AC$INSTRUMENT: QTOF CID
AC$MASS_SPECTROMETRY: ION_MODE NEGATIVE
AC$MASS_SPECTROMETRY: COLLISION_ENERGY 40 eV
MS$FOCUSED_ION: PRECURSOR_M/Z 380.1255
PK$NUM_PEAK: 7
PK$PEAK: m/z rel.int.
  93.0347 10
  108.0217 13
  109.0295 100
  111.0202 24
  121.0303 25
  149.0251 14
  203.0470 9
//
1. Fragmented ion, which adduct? [M-H]-
2. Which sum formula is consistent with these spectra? C20H19N3O5
3. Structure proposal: CC(C)Oc1ccc(-c2nonc2NC(=O)C2COc3ccccc3O2)cc1
4. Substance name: N-{4-[4-(propan-2-yloxy)phenyl]-1,2,5-oxadiazol-3-yl}-2,3-dihydro-1,4-benzodioxine-2-carboxamide
